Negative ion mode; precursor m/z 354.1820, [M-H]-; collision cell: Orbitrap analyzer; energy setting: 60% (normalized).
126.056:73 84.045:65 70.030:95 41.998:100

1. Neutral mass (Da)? 355.1896
2. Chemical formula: C20H25N3O3
3. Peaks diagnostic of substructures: 41.998 = cyanate
4. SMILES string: c1(C2CC2N2CC(NC(=O)C3(C)CCC(=O)NC3)CC2=O)ccccc1
